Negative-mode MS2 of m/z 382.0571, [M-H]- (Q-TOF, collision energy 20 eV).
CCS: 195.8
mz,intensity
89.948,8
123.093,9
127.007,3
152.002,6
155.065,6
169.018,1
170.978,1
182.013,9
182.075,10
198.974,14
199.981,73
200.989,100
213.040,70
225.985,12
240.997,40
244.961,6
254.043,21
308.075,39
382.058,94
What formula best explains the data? C15H18ClN5OS2. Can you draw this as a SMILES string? O=C(CSc1nnc(NC2CCCCC2)s1)Nc1ccc(Cl)cn1.
